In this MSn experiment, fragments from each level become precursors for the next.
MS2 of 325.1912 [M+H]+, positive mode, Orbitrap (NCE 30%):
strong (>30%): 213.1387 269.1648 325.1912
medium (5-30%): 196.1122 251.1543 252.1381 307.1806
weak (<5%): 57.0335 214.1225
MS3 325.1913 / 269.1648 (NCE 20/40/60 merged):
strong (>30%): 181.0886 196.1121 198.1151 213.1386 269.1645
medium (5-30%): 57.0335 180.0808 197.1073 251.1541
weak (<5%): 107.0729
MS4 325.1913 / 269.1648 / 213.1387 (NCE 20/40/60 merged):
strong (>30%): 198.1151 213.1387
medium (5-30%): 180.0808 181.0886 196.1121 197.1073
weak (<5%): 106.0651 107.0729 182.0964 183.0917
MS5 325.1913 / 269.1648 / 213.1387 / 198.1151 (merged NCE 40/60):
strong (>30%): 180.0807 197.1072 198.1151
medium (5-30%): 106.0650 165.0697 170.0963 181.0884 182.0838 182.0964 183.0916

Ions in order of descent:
C20H25N2O2+, minus C3H4O gives C17H21N2O+, minus C3H4O gives C14H17N2+, minus CH3 gives C13H14N2+
Q: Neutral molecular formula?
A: C20H24N2O2
Q: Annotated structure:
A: CCC(=O)Nc1ccc(-c2ccc(NC(=O)CC)c(C)c2)cc1C
